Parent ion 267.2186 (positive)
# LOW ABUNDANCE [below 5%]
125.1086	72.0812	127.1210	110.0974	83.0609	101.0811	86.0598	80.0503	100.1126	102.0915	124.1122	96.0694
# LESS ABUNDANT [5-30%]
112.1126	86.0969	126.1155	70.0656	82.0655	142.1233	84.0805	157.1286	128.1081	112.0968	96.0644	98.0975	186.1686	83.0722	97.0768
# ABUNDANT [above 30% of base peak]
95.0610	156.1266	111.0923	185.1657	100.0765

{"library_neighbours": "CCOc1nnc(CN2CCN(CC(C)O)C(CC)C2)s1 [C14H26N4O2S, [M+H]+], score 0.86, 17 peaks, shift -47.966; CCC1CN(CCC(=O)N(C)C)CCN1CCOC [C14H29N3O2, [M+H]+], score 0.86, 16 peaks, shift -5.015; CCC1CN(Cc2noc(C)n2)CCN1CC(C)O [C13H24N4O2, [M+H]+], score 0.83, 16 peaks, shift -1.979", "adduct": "[M+H]+", "formula": "C14H26N4O", "groups": "alcohol, tertiary amine, piperazine, imidazole", "smiles": "CCC1CN(Cc2nccn2C)CCN1CC(C)O", "instrument": "Bruker timsTOF Pro 2", "collision_energy": "40 eV", "ccs": "158.9"}
